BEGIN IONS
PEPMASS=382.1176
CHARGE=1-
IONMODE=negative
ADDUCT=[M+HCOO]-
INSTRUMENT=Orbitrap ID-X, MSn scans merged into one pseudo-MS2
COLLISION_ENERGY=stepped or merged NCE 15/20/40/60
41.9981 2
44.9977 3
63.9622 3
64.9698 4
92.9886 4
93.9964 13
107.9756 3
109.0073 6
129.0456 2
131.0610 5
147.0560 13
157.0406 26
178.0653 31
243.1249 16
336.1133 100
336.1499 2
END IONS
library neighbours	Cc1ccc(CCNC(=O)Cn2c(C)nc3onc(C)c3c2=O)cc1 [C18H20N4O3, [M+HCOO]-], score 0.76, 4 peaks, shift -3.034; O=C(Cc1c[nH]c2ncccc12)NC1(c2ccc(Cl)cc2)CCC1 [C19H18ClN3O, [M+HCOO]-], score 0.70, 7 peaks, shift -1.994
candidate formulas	C12H21F2N5S2 (-3.7 ppm), C14H19N5O3S (-4.3 ppm), C9H17ClFN9O2 (+4.8 ppm); 29 CHNOPSFCl formulas within 5 ppm
formula	C14H19N5O3S
precursor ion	C15H20N5O5S-
smiles	CNS(=O)(=O)N1CCN(C(=O)Cc2c[nH]c3ncccc23)CC1
